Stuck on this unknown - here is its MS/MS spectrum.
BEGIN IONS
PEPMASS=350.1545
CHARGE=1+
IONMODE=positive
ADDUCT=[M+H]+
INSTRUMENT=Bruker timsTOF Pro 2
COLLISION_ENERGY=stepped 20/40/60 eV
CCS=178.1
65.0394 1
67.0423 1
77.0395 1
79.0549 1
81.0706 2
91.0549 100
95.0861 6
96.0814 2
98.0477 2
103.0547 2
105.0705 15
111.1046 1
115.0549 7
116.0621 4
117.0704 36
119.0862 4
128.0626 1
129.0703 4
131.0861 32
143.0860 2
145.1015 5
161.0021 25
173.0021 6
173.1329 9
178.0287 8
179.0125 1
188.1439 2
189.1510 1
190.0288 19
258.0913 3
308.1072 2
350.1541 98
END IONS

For [M+H]+ the neutral molecule weighs 350.1545 - 1.0073 = 349.1472.
For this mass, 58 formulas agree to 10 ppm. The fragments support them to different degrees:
C17H21ClFN5 +0.8 ppm, 100%
C22H20FNO2 -1.7 ppm, 99%
C17H23N3O3S +3.5 ppm, 100%
C20H19F4N +5.3 ppm, 99%
Tie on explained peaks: C17H23N3O3S vs C17H21ClFN5. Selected C17H23N3O3S at +3.5 ppm, RDBE 8.
Product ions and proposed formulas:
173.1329 C13H17+, loss of C4H7N3O3S
173.0021 C5H5N2O3S+, loss of C12H19N
161.0021 C4H5N2O3S+, loss of C13H19N
131.0861 C10H11+, loss of C7H13N3O3S
117.0704 C9H9+, loss of C8H15N3O3S
115.0549 C9H7+, loss of C8H17N3O3S
105.0705 C8H9+, loss of C9H15N3O3S
95.0861 C7H11+, loss of C10H13N3O3S
91.0549 C7H7+, loss of C10H17N3O3S; benzyl/tropylium
Fragment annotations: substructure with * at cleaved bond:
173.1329 *CCCC(*)(CC)Cc1ccccc1
161.0021 *S(=O)(=O)c1c(N)noc1C
131.0861 *C(*)(CC)Cc1ccccc1
91.0549 *Cc1ccccc1
The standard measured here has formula C17H23N3O3S and structure CCC1(Cc2ccccc2)CCCN1S(=O)(=O)c1c(N)noc1C.
